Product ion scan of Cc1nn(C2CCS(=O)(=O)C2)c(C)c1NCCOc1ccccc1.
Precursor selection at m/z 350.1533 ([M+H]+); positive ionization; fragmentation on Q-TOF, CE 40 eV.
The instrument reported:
# m/e, I
77.0384, 37
95.0612, 40
96.0682, 32
110.0717, 346
111.0790, 123
119.0164, 585
121.0766, 97
122.0771, 61
124.0873, 523
137.0960, 198
138.1031, 390
147.0925, 30
160.0436, 156
164.1192, 98
215.1181, 30
228.0811, 999
231.1382, 40
232.1448, 53
256.1120, 82
350.1550, 53
CCS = 185.4
